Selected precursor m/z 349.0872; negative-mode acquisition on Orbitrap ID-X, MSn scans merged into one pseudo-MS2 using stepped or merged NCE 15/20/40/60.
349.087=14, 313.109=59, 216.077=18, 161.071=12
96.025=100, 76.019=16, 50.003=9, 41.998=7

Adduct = [M+Cl]-
Candidate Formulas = C16H15FN4O2 (-0.3 ppm), C10H23ClN4O3S (-0.4 ppm), C13H19ClF4N2 (+1.6 ppm); 24 CHNOPSFCl formulas within 5 ppm
Formula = C16H15FN4O2
Precursor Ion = C16H15ClFN4O2-
Fragments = 161.071 C9H9N2O-; 96.025 C5H3FN-; 76.019 C5H2N-
Diagnostic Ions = 41.998 = cyanate
Smiles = O=C(NCc1cncc(N2CCCC2=O)c1)c1cncc(F)c1
